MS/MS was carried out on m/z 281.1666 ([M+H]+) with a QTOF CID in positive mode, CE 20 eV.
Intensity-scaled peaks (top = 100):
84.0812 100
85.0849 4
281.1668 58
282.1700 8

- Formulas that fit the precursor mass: C15H21FN2O2 (+2.2 ppm), C13H26FO3P (-3.7 ppm), C10H24N4O3S (+8.6 ppm), C12H25FN2O2S (-9.8 ppm); 13 CHNOPSFCl formulas within 10 ppm
- Molecular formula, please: C15H21FN2O2
- What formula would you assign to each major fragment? 84.0812 C5H10N+
- Which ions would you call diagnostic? 84.0812 = tetrahydropyridinium (piperidine type)
- Unsaturation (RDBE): 6
- Give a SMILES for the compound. CC(COc1cccc(F)c1)NC(=O)C1CCCCN1
